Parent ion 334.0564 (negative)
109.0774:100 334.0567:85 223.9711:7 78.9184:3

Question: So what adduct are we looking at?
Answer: [M-H]-
Question: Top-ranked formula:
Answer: C15H18BrN3O
Question: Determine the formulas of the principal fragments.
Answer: 223.9711 C9H7BrNO-; 109.0774 C6H9N2-
Question: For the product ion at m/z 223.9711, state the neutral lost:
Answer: C6H10N2
Question: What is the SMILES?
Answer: Cc1nn(CCC(=O)Nc2ccc(Br)cc2)c(C)c1C
Question: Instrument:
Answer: Bruker timsTOF Pro 2
Question: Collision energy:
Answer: 20/40/60 eV combined
Question: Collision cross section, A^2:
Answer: 178.1
